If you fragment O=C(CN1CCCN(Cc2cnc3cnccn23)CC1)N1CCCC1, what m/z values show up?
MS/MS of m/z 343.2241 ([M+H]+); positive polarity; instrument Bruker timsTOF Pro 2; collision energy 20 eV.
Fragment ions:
{"mz": [132.0563, 343.2251, 224.1766, 210.1611, 111.0927, 139.0872], "ab": [999, 940, 763, 686, 59, 23], "ann": ["C7H6N3+", "C18H27N6O+", "C12H22N3O+", "C11H20N3O+", "C6H11N2+", "C7H11N2O+"]}
